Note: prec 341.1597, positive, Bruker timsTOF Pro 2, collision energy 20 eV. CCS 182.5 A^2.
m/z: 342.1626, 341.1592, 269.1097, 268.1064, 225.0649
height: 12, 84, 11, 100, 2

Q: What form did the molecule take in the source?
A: [M+H]+
Q: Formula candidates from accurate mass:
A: C16H22F2N4S (-2.6 ppm), C16H19F3N4O (+3.9 ppm), C14H24N6S2 (+6.0 ppm); 49 CHNOPSFCl formulas within 10 ppm
Q: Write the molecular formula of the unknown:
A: C16H19F3N4O
Q: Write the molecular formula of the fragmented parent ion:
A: C16H20F3N4O+
Q: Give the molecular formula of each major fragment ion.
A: 268.1064 C13H13F3N3+
Q: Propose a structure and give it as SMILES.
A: CCNC(=O)CN1CCN(c2ccc(C#N)cc2C(F)(F)F)CC1
